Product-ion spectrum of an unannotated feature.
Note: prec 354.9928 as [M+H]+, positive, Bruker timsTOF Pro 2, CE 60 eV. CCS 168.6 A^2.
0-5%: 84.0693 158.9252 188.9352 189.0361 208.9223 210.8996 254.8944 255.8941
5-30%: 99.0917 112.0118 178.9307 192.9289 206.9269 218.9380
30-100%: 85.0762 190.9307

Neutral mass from [M+H]+: 354.9928 - 1.0073 = 353.9855 Da.
The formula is C11H13BrF2N2O2S (+1.7 ppm, RDBE 5).
How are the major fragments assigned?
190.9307 C6H2BrF2+, loss of C5H12N2O2S
112.0118 C6H2F2+, loss of C5H12BrN2O2S
99.0917 C5H11N2+, loss of C6H3BrF2O2S
85.0762 C4H9N2+, loss of C7H5BrF2O2S
Rough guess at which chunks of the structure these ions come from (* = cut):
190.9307 *c1cc(Br)c(F)cc1F
112.0118 *c1cc(*)c(F)cc1F
99.0917 *N1CCNCC1C
85.0762 *C1CNCCN1*
Note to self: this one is O=S(=O)(c1cc(Br)c(F)cc1F)N1CCNCC1C, C11H13BrF2N2O2S.
